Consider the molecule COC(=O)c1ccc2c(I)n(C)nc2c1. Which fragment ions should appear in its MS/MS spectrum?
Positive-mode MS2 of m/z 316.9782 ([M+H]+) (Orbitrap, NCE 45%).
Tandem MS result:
m/z 189.0657 intensiteit 100 <C10H9N2O2+>
m/z 159.0549 intensiteit 76 <C9H7N2O+>
m/z 190.0734 intensiteit 68 <C10H10N2O2+>
m/z 316.9781 intensiteit 16 <C10H10IN2O2+>
m/z 145.0757 intensiteit 11 <C9H9N2+>
m/z 131.0600 intensiteit 9 <C8H7N2+>
m/z 132.0441 intensiteit 8
m/z 257.9647 intensiteit 3 <C8H7IN2+>
